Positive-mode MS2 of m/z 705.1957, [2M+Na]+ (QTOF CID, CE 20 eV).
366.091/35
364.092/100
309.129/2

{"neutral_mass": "341.1030", "formula": "C16H20ClNO5"}
